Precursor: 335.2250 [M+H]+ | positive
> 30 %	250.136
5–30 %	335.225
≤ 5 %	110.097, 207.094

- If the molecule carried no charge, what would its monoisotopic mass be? 334.2169
- Write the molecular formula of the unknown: C18H27FN4O
- Can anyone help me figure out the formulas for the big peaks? 250.136 C13H17FN3O+, 207.094 C11H12FN2O+
- Which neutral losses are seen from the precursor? C5H11N (piperidine) to 250.136
- Functional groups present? amide; tertiary amine; pyridine; piperidine; aryl fluoride
- Structure, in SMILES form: CN1CCC(CNC(=O)c2ccncc2F)(N2CCCCC2)CC1
- Instrument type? Bruker timsTOF Pro 2
- Energy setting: 20 eV
- CCS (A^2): 178.9
